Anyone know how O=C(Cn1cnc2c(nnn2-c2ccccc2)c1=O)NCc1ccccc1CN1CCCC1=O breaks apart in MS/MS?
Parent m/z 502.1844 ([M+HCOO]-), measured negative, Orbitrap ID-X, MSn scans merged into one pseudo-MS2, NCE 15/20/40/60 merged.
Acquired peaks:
456.1789 100 C24H22N7O3-
122.0358 32
98.0358 31
184.0517 30
141.0457 29 C9H5N2-
65.0142 17
64.0064 16
107.0124 13
226.0727 12
41.9983 10 CNO-
117.0457 10
183.0438 10
285.1351 7
79.0299 7
309.1353 7
84.0452 7 C4H6NO-
212.0575 6 C10H6N5O-
196.0517 6
198.0670 5
116.0504 5 C8H6N-
